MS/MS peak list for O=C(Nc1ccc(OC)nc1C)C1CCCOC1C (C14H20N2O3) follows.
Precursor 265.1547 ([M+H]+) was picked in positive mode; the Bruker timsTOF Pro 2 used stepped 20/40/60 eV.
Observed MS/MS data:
big peaks: 165.066 [C8H9N2O2+] / 265.155 [C14H21N2O3+]. mid-size peaks: 95.061 [C5H7N2+] / 96.068 [C5H8N2+] / 122.048 [C6H6N2O+] / 124.063 [C6H8N2O+] / 139.087 [C7H11N2O+] / 150.043 [C7H6N2O2+].
Collision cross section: 160.4
